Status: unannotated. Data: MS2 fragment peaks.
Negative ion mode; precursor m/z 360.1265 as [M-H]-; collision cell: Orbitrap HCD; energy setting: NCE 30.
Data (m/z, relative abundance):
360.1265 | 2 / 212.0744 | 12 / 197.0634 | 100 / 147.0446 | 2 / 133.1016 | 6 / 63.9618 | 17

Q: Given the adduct [M-H]-, what is the neutral mass? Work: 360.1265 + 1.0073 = 361.1338 Da.
Elemental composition C19H23NO4S (-2.8 ppm, RDBE 9), picked from 42 formulas within 5 ppm.
The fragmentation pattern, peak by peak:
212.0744 C10H14NO2S-, loss of C9H8O2
197.0634 C10H13O2S-, loss of C9H9NO2
133.1016 C10H13-, loss of C9H9NO4S
63.9618 O2S-, loss of C19H22NO2
Answer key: ((2,3,5,6-tetramethylphenyl)sulfonyl)phenylalanine (C19H23NO4S); SMILES Cc1cc(C)c(C)c(S(=O)(=O)NC(Cc2ccccc2)C(=O)O)c1C
